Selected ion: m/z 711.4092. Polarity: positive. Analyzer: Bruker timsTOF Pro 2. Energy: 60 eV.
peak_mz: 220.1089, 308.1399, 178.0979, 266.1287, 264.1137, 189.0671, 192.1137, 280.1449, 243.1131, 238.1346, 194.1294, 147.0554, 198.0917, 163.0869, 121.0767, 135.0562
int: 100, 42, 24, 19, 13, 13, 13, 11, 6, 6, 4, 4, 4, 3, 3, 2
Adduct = [2M+H]+
Formula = C19H25N5O2
Fragments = 308.1399 C18H18N3O2+; 280.1449 C17H18N3O+; 266.1287 C16H16N3O+; 264.1137 C16H14N3O+; 220.1089 C11H14N3O2+; 192.1137 C10H14N3O+; 189.0671 C10H9N2O2+; 178.0979 C9H12N3O+
Rdbe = 10
Smiles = Cc1cc(CN)cc(NC(=O)C2CCC(=O)N(C)C2c2cnn(C)c2)c1
Name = N-[3-(aminomethyl)-5-methylphenyl]-1-methyl-2-(1-methyl-1H-pyrazol-4-yl)-6-oxopiperidine-3-carboxamide
